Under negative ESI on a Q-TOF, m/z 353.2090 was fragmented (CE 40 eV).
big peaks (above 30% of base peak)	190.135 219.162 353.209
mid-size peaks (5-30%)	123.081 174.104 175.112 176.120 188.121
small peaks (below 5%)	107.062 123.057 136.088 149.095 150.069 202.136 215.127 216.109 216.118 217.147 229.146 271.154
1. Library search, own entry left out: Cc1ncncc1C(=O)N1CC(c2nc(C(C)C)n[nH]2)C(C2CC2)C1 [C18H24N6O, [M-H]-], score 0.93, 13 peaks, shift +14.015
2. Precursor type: [M-H]-
3. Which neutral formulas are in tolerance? C19H26N6O (-1.5 ppm), C16H32F2N2O2S (+2.9 ppm), C17H35ClO5 (-2.9 ppm), C21H32F2S (-8.5 ppm); 35 CHNOPSFCl formulas within 10 ppm
4. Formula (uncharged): C19H26N6O
5. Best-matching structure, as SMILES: C1C(C2CC2)C(c2nc(C(C)C)n[nH]2)CN1C(=O)c1cncnc1CC
